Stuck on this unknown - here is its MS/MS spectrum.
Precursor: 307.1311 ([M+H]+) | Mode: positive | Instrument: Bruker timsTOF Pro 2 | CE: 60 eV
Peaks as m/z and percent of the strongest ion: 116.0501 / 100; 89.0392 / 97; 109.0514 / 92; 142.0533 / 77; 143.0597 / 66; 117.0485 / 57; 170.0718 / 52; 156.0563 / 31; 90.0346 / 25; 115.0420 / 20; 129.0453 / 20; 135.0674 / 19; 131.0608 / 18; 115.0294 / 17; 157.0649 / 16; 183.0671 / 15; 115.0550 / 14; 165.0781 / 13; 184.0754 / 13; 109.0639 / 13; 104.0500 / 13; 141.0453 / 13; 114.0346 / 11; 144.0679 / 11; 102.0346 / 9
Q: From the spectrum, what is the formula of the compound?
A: C16H14N6O
Q: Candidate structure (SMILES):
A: c1(-n2cccn2)ccc(Oc2c(C)c(C)nc3ncnn23)cc1
